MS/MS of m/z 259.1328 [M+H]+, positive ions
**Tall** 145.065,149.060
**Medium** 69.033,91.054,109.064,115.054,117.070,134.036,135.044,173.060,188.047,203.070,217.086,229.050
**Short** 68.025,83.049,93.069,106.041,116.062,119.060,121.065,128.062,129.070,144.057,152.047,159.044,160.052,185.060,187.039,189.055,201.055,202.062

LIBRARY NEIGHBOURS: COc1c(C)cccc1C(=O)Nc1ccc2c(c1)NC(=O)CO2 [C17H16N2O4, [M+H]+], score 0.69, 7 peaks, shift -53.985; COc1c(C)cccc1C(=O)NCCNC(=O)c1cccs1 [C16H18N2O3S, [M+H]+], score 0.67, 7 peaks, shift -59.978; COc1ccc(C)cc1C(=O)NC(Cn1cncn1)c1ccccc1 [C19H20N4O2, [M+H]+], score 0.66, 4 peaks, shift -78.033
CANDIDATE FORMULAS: C16H18O3 (-0.3 ppm), C14H20F2S (+0.6 ppm), C9H18N6OS (-2.9 ppm); 11 CHNOPSFCl formulas within 5 ppm
FORMULA: C16H18O3
CLASS: Benzopyrans / 1-benzopyrans
SMILES: C=CC(C)(C)c1c(OC)oc2cccc(C)c2c1=O
INSTRUMENT: Orbitrap ID-X
COLLISION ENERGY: NCE 60
